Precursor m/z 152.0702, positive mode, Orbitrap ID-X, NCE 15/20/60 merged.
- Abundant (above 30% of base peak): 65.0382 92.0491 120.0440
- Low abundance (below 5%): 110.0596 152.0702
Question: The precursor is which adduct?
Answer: [M+H]+
Question: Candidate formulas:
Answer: C8H9NO2 (-2.7 ppm), C3H10ClN5 (+3.0 ppm)
Question: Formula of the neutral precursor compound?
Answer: C8H9NO2
Question: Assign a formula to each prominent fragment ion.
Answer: 120.0440 C7H6NO+; 92.0491 C6H6N+
Question: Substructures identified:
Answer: ester, methoxy, aniline nitrogen, benzene ring
Question: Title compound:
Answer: Methyl anthranilate
Question: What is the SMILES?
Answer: COC(=O)c1ccccc1N
Question: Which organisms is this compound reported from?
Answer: Brassica rapa
